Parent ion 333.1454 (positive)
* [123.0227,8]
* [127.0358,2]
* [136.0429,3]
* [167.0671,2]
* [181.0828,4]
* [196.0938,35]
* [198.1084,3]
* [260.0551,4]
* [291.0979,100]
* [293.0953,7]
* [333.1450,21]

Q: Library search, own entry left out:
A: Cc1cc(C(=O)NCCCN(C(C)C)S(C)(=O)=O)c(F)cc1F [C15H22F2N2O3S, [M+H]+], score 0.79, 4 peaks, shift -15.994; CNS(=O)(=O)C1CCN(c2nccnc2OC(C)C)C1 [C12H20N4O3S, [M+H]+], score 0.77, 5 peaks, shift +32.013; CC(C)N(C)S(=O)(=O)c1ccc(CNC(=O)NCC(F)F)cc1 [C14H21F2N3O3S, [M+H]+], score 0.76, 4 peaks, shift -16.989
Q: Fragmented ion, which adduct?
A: [M+H]+
Q: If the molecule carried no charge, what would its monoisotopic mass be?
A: 332.1370
Q: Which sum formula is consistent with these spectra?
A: C15H22F2N2O2S
Q: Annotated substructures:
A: sulfonamide, benzene ring, piperidine, aryl fluoride
Q: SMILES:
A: CC(C)N(C)S(=O)(=O)N1CCCC(c2cc(F)ccc2F)C1
Q: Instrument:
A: Bruker timsTOF Pro 2
Q: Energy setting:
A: 20 eV
Q: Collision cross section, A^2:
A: 173.0
